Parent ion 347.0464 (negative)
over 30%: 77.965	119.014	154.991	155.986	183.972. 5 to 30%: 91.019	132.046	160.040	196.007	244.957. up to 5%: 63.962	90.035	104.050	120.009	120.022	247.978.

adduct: [M-H]-
neutral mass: 348.0547
candidate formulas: C13H17ClN2O5S (-2.9 ppm), C11H10F2N4O7 (+5.5 ppm), C11H13F5N2O3S (-8.7 ppm), C19H12N2O3S (-9.2 ppm); 130 CHNOPSFCl formulas within 10 ppm
formula: C13H17ClN2O5S
precursor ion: C13H16ClN2O5S-
fragments: 196.007 C8H6NO3S-; 183.972 C6H2NO4S-; 154.991 C7H4ClO2-; 119.014 C7H3O2-; 77.965 NO2S-
smiles: O1CCOc2cc(S(=O)(=O)NC(C)(C)CC(N)=O)c(Cl)cc21
instrument: Bruker timsTOF Pro 2
collision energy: 60 eV
ccs: 176.0
